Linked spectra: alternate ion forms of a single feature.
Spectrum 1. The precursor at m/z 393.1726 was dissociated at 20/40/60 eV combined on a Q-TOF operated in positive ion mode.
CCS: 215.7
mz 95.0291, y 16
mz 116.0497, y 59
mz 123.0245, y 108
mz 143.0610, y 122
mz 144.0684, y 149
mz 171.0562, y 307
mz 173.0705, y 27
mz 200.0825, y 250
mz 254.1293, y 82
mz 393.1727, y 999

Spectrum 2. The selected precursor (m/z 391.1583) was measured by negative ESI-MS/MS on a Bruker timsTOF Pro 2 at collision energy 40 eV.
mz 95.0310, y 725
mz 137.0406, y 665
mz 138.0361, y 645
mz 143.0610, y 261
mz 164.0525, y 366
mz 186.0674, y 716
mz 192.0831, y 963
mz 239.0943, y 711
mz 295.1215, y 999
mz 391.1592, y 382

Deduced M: 392.1653 from 393.1726 as [M+H]+, 392.1656 from 391.1583 as [M-H]-.
Candidate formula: C22H21FN4O2. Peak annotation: from the [M-H]- precursor, 295.1215 C16H15N4O2-, 239.0943 C13H11N4O-, 192.0831 C11H11FNO-, 186.0674 C10H8N3O-, 95.0310 C6H4F-. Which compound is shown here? 4-fluoro-N-{1-[4-(1H-imidazol-1-yl)benzoyl]piperidin-4-yl}benzamide. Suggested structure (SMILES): O=C(NC1CCN(C(=O)c2ccc(-n3ccnc3)cc2)CC1)c1ccc(F)cc1.
